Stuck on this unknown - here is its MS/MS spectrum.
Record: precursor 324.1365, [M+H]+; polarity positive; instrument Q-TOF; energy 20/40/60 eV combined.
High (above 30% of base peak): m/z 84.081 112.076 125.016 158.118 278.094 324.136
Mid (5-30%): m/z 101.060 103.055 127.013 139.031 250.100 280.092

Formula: C17H22ClNO3
Groups: ester; amide; benzene ring; piperidine; aryl chloride
Smiles: CCOC(=O)C1CCCN(C(=O)CCc2ccc(Cl)cc2)C1
